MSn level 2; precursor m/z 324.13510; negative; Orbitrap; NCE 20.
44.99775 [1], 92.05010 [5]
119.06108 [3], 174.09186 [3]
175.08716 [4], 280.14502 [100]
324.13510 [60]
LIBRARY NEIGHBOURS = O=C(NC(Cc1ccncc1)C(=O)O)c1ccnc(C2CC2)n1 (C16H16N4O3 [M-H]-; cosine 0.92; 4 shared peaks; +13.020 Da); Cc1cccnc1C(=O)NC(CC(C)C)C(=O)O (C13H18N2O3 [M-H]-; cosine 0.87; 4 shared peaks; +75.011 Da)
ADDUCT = [M-H]-
CANDIDATE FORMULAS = C10H20F5N3O3 (-0.3 ppm), C18H19N3O3 (-0.8 ppm), C9H21FN7O3P (-1.2 ppm), C12H25Cl2N5O (-3.8 ppm); 19 CHNOPSFCl formulas within 5 ppm
FORMULA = C18H19N3O3
NEUTRAL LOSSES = CO2 (carbon dioxide) to 280.14502
SMILES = c1ccc(NC(=O)C2CCCN(c3cccc(C(=O)O)n3)C2)cc1
